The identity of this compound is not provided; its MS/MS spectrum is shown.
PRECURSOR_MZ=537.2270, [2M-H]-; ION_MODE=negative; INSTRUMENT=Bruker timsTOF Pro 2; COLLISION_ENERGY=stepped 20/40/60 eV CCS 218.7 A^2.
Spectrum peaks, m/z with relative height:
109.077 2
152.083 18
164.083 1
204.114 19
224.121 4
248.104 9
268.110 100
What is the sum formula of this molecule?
C12H16FN3O3
Give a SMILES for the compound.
CCCn1cc(C(=O)N2CCC(F)(C(=O)O)C2)cn1
